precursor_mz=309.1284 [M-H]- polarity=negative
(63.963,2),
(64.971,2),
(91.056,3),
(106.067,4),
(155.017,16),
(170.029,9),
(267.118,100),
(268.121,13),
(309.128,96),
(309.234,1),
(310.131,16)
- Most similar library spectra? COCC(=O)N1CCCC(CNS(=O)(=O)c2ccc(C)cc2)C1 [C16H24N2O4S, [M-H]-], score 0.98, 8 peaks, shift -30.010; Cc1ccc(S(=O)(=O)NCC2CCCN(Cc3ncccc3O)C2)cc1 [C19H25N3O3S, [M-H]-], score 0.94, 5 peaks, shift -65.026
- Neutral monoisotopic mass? 310.1351
- Possible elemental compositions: C13H16F2N6O (+1.0 ppm), C15H22N2O3S (+1.8 ppm), C12H23FN2O4S (-1.9 ppm), C18H18F4 (+3.9 ppm); 37 CHNOPSFCl formulas within 10 ppm
- What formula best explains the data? C15H22N2O3S
- Assigned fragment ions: 267.118 C13H19N2O2S-; 170.029 C7H8NO2S-; 155.017 C7H7O2S-; 106.067 C7H8N-; 91.056 C7H7-
- Which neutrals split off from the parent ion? C2H2O (ketene) to 267.118
- Identify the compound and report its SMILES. CC(=O)N1CCCC(CNS(=O)(=O)c2ccc(C)cc2)C1
- MS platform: Bruker timsTOF Pro 2
- Which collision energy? stepped 20/40/60 eV
- Collision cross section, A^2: 177.7
